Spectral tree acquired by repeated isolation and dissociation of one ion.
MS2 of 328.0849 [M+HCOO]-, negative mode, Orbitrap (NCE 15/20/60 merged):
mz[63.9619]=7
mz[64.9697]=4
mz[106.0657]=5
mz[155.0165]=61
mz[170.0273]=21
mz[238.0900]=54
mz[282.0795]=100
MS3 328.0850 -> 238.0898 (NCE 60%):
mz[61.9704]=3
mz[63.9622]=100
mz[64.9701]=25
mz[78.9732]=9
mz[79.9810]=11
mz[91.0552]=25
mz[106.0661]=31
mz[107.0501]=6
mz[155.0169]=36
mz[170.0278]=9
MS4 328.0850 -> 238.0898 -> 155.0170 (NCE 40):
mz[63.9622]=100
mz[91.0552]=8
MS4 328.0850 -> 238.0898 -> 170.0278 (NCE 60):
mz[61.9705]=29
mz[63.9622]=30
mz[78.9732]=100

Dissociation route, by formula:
C14H18NO6S- -(C2H2O4)-> C12H16NO2S- -(C5H9N)-> C7H7O2S-
C14H18NO6S- -(C2H2O4)-> C12H16NO2S- -(C5H8)-> C7H8NO2S-
Give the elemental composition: C13H17NO4S. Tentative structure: c1cc(C)ccc1S(=O)(=O)N1CCCC(C(=O)O)C1.
